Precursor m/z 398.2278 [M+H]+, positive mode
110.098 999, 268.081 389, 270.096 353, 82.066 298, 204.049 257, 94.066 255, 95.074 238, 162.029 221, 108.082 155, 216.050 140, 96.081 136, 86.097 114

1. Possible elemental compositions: C18H26F3N7 (+0.9 ppm), C19H31N3O6 (-1.9 ppm), C17H31ClF3N5 (-3.7 ppm), C23H31N3OS (+4.4 ppm), C25H32FNS (-8.6 ppm); 57 CHNOPSFCl formulas within 10 ppm
2. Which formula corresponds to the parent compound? C18H26F3N7
3. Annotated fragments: 270.096 C11H11F3N5+, 268.081 C11H9F3N5+, 204.049 C6H5F3N5+, 110.098 C7H12N+, 82.066 C5H8N+
4. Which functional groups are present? tertiary amine; piperidine; pyrimidine; trifluoromethyl
5. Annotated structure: N1(C2(CNc3cc(C(F)(F)F)nc4ncnn34)CCN(C)CC2)CCCCC1
6. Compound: N-({1'-methyl-[1,4'-bipiperidin]-4'-yl}methyl)-5-(trifluoromethyl)-[1,2,4]triazolo[1,5-a]pyrimidin-7-amine
7. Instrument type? Bruker timsTOF Pro 2
8. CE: 60 eV
9. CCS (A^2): 193.3
